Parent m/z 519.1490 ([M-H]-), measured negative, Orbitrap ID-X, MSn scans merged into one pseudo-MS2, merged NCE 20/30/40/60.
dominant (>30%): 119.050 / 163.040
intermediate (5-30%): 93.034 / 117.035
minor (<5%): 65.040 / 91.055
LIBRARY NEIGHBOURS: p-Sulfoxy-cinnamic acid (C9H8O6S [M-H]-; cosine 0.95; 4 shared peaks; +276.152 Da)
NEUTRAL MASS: 520.1581
CANDIDATE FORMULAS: C31H17FN8 (+0.5 ppm), C21H36Cl2FO7P (+0.6 ppm), C25H28O12 (-3.5 ppm); 254 CHNOPSFCl formulas within 5 ppm
FORMULA: C25H28O12
SMILES: COc1cc(C(=O)OCC2OC(Oc3ccccc3C=CC(=O)O)C(O)C(O)C2O)cc(OC)c1OC
